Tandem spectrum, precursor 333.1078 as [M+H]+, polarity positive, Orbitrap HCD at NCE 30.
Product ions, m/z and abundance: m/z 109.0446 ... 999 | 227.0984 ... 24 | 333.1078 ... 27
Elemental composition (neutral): C17H17FN2O2S. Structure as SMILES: c1(S(=O)(=O)CCC)nc2ccccc2n1Cc1ccccc1F.
